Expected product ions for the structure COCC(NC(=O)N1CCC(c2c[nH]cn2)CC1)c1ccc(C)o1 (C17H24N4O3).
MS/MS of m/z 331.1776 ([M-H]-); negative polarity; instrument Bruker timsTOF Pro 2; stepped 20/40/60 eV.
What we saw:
- HIGH, above 30% of base peak: 150.1035
- MID, 5-30%: 93.0460	148.0878
- LOW, below 5%: 106.0535
